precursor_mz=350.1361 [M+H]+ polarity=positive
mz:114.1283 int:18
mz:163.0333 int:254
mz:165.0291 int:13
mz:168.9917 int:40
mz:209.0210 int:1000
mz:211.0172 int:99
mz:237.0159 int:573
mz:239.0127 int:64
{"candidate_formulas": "C17H23N3OS2 (+1.6 ppm), C12H23F4N3S2 (+5.4 ppm), C12H23F3NO5P (+6.4 ppm), C9H22ClF2N7OS (+7.2 ppm); 71 CHNOPSFCl formulas within 10 ppm", "formula": "C17H23N3OS2", "fragments": "237.0159 C10H9N2OS2+, 209.0210 C9H9N2S2+, 163.0333 C8H7N2S+", "name": "N-cyclohexyl-2-({5,6-dimethylthieno[2,3-d]pyrimidin-4-yl}sulfanyl)-N-methylacetamide", "smiles": "Cc1sc2ncnc(SCC(=O)N(C)C3CCCCC3)c2c1C", "instrument": "Bruker timsTOF Pro 2", "collision_energy": "40 eV", "ccs": "185.2"}
